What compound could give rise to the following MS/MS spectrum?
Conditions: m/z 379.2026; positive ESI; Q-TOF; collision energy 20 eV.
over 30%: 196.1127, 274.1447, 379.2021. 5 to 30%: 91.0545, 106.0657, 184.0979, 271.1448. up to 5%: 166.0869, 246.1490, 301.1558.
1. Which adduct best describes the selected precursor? [M+H]+
2. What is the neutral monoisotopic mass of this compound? 378.1943
3. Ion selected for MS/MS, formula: C23H27N2O3+
4. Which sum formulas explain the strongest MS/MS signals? 274.1447 C16H20NO3+; 196.1127 C14H14N+; 184.0979 C9H14NO3+; 106.0657 C7H8N+; 91.0545 C7H7+
5. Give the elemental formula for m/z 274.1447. C16H20NO3+
6. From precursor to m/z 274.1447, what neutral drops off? C7H7N
7. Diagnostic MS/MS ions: 91.0545 = benzyl/tropylium
8. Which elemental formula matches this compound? C23H26N2O3
9. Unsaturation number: 12
10. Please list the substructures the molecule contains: amide; lactam; benzene ring; piperidine
11. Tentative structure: O=C(C1CC(=O)N(c2ccccc2)C1)N1CCC(OCc2ccccc2)CC1
